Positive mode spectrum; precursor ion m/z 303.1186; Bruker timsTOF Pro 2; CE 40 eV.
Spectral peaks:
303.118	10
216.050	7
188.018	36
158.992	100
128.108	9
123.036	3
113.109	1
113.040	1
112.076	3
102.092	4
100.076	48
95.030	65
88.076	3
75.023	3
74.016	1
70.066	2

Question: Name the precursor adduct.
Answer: [M+H]+
Question: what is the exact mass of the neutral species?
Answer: 302.1100
Question: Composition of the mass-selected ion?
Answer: C13H20FN2O3S+
Question: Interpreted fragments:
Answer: 216.050 C9H11FNO2S+; 188.018 C7H7FNO2S+; 158.992 C6H4FO2S+; 128.108 C7H14NO+; 102.092 C5H12NO+; 100.076 C5H10NO+; 95.030 C6H4F+; 88.076 C4H10NO+
Question: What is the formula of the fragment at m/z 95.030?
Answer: C6H4F+
Question: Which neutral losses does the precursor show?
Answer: C4H9NO (morpholine) to 216.050
Question: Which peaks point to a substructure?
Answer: 100.076 = methylene-morpholinium
Question: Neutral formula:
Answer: C13H19FN2O3S
Question: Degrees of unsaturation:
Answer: 5
Question: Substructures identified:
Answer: tertiary amine; sulfonamide; benzene ring; morpholine; aryl fluoride
Question: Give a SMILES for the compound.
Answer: O=S(=O)(NCCCN1CCOCC1)c1cccc(F)c1
